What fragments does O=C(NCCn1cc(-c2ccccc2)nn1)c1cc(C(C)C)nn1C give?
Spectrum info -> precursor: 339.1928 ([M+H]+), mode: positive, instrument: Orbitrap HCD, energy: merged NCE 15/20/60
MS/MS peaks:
Abundant, > 30 % | 151.0865 [C8H11N2O+]	194.1287 [C10H16N3O+]
Less abundant, 5–30 % | 109.0396 [C5H5N2O+]	137.1073	152.0817 [C7H10N3O+]
Low abundance, ≤ 5 % | 339.1923 [C18H23N6O+]
